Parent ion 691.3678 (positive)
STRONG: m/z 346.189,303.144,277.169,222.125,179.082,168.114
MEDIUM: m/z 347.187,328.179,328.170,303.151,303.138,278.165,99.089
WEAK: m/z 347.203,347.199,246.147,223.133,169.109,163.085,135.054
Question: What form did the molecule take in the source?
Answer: [2M+H]+
Question: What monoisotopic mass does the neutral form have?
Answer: 345.1801
Question: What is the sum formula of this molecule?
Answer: C17H23N5O3
Question: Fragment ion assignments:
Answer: 346.189 C17H24N5O3+; 303.144 C15H19N4O3+; 222.125 C11H16N3O2+; 179.082 C9H11N2O2+; 168.114 C8H14N3O+
Question: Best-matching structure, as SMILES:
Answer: CC1Cc2c(C(=O)N3CCN(Cc4ccon4)CC3)n[nH]c2C(C)O1
Question: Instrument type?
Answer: Bruker timsTOF Pro 2
Question: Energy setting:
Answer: 60 eV
Question: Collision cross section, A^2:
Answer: 257.2
